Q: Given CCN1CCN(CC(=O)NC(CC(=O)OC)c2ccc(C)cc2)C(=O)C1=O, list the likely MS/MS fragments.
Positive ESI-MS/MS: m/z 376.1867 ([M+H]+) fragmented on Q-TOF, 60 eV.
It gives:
ions <- data.frame(productMz = c(79.054, 82.065, 91.055, 99.093, 105.071, 107.087, 115.055, 117.071, 119.050, 120.082, 127.088, 135.081),
  i = c(4, 4, 29, 7, 13, 6, 4, 5, 12, 4, 60, 100),
  ion = c("C6H7+", "C5H8N+", "C7H7+", "C5H11N2+", "C8H9+", "C8H11+", "C9H7+", "C9H9+", NA, "C8H10N+", "C6H11N2O+", "C9H11O+"))
CCS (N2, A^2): 191.9
